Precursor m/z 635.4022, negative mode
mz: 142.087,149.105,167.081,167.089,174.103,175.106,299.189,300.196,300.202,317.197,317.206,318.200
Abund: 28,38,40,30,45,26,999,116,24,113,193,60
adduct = [2M-H]-
formula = C17H26N4O2
fragments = 317.197 C17H25N4O2-; 299.189 C17H23N4O-; 174.103 C10H12N3-
smiles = NC(=O)C1(NC(=O)c2cc(C3CCCCC3)n[nH]2)CCCCC1
instrument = Bruker timsTOF Pro 2
collision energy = 60 eV
ccs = 258.7
